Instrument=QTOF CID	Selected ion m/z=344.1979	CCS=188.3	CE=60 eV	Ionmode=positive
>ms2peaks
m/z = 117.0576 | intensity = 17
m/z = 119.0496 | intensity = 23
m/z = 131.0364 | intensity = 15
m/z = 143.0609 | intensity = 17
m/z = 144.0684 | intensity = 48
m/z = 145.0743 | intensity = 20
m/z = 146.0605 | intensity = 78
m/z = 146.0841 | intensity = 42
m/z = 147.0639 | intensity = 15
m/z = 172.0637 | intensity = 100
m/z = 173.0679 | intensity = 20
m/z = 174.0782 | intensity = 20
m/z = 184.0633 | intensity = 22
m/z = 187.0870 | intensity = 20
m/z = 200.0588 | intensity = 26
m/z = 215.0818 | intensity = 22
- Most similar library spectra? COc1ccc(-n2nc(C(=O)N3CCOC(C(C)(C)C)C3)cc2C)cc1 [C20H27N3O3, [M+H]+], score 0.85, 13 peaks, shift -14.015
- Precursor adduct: [M+H]+
- Molecular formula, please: C19H25N3O3
- What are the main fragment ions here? 215.0818 C12H11N2O2+, 200.0588 C11H8N2O2+, 184.0633 C11H8N2O+, 174.0782 C10H10N2O+, 172.0637 C10H8N2O+, 146.0841 C9H10N2+, 144.0684 C9H8N2+, 119.0496 C8H7O+
- Canonical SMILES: C1CCC(O)(CNC(=O)c2cc(C)n(-c3ccc(OC)cc3)n2)C1C
